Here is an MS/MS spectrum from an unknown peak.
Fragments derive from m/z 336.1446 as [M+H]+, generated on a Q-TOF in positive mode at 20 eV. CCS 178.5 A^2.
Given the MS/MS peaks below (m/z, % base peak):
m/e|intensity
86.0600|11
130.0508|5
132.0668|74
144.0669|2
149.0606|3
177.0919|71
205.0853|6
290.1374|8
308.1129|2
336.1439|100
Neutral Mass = 335.1369
Precursor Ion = C17H22NO6+
Fragments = 205.0853 C12H13O3+; 177.0919 C11H13O2+; 132.0668 C5H10NO3+; 130.0508 C5H8NO3+; 86.0600 C4H8NO+
Formula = C17H21NO6
Rdbe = 8
Groups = carboxylic acid, amide, benzene ring, morpholine
Smiles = CCOc1cccc2c1OCC(C(=O)N1CCOC(C(=O)O)C1)C2
